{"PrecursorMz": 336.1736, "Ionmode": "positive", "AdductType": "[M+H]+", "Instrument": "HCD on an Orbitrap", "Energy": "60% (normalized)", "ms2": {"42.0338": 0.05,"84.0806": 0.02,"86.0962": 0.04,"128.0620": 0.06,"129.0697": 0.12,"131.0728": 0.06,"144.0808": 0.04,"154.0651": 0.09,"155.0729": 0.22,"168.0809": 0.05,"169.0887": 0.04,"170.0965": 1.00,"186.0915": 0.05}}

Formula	C17H25N3O2S
Fragments	170.0965 C12H12N+, 155.0729 C11H9N+, 129.0697 C10H9+
Groups	primary amine; aniline nitrogen; sulfonamide; benzene ring
Name	Dansylcadaverine
Smiles	CN(C)c1cccc2c(S(=O)(=O)NCCCCCN)cccc12
